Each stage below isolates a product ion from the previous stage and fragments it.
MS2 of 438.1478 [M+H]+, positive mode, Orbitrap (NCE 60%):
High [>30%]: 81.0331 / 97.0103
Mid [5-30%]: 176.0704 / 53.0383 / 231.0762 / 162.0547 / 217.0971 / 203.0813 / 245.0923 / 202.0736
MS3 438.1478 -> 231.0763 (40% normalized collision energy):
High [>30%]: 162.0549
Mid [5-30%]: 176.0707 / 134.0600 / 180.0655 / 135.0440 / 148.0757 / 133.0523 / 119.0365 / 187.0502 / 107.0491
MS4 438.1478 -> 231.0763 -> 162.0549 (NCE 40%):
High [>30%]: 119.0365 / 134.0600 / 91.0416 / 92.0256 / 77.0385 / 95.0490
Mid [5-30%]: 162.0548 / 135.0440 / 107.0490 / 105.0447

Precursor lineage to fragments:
C23H24N3O4S+ -(C11H13NOS)-> C12H11N2O3+
{"formula": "C23H23N3O4S", "smiles": "COc1ccc(OC)c(-c2cc(C(=O)N(Cc3ccsc3)Cc3ccco3)n(C)n2)c1"}
